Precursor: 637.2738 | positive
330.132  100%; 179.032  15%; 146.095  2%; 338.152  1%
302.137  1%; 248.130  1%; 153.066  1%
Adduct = [2M+Na]+
Formula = C16H21NO5
Fragments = 330.132 C16H21NNaO5+
Rdbe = 7
Groups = carboxylic acid; amide; methoxy; pyrrolidine; furan
Smiles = C(=O)(c1ccc(COC)o1)N1C(C(=O)O)CC2CCCCC21
Instrument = Bruker timsTOF Pro 2
Collision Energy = 60 eV
Ccs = 245.1
